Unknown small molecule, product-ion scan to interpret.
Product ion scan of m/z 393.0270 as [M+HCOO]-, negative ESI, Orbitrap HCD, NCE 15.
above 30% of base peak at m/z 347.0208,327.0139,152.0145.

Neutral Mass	348.0289
Precursor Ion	C15H10ClF4N2O4-
Fragments	347.0208 C14H8ClF4N2O2-; 327.0139 C14H7ClF3N2O2-
Neutral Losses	CH2O2 (formic acid from the adduct) to 347.0208
Formula	C14H9ClF4N2O2
Rdbe	9
Groups	phenol; urea; benzene ring; trifluoromethyl; aryl fluoride; aryl chloride
Name	1-(4-chloro-3-(trifluoromethyl)phenyl)-3-(2-fluoro-4-hydroxyphenyl)urea
Smiles	O=C(Nc1ccc(Cl)c(C(F)(F)F)c1)Nc1ccc(O)cc1F
